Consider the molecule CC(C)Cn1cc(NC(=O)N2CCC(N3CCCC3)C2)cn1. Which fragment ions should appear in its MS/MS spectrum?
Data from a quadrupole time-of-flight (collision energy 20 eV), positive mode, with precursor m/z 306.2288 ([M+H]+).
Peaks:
139.088(131) = C7H11N2O+
141.139(232) = C8H17N2+
166.098(122) = C8H12N3O+
167.119(614) = C9H15N2O+
235.156(21) = C12H19N4O+
306.230(999) = C16H28N5O+
